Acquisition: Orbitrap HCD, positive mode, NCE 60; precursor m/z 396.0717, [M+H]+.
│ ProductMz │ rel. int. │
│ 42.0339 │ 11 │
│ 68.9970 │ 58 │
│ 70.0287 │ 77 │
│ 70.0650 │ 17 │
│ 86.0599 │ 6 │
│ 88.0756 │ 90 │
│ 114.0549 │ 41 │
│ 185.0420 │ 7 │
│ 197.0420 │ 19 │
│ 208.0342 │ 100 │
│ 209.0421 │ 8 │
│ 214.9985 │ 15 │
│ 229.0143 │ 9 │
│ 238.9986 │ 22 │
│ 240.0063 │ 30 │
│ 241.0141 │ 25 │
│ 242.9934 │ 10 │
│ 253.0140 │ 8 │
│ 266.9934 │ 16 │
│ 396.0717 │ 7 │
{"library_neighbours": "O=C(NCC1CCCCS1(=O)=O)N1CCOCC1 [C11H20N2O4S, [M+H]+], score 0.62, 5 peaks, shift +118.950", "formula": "C21H17NO3S2", "smiles": "O=c1cc(-c2cccc3c2Sc2ccccc2S3)oc(N2CCOCC2)c1"}
